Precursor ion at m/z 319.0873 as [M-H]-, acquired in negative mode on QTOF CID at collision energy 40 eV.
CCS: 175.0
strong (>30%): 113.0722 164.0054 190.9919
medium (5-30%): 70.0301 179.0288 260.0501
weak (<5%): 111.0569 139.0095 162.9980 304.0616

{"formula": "C14H16N4O3S", "smiles": "COc1cccc2sc(NC(=O)N3CCC(C(N)=O)C3)nc12"}
